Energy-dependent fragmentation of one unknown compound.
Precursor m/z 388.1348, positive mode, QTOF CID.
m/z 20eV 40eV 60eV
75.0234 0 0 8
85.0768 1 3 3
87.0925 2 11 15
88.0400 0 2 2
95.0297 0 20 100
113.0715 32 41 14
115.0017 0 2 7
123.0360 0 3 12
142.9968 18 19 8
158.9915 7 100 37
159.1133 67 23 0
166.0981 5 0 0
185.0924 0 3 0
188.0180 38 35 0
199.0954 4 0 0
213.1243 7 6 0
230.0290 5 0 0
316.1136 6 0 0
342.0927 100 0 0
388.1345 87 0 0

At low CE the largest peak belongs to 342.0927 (C14H17FN3O4S+); by high CE, 95.0297 (C6H4F+) is largest.
Adduct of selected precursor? [M+H]+. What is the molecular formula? C16H22FN3O5S. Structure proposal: CCOC(=O)N1CCN(C(=O)CCNS(=O)(=O)c2ccc(F)cc2)CC1.
